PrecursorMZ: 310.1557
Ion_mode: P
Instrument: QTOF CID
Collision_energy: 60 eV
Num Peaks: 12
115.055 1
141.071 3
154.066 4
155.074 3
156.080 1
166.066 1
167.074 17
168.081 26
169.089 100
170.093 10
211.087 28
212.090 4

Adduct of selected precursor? [M+H]+. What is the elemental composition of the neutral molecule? C18H19N3O2. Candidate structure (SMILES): O=C1NCCCC1C(=O)NCc1ccc(-c2cccnc2)cc1. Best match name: 2-oxo-N-{[4-(pyridin-3-yl)phenyl]methyl}piperidine-3-carboxamide.
